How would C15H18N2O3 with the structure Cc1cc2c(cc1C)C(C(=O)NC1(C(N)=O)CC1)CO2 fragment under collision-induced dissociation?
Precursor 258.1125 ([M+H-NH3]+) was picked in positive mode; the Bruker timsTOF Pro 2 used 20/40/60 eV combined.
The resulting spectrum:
84.0449=18 C4H6NO+
91.0545=22 C7H7+
104.0627=7 C8H8+
119.0864=84 C9H11+
147.0812=100 C10H11O+
202.1235=9 C13H16NO+
230.1183=77 C14H16NO2+
258.1139=10 C15H16NO3+
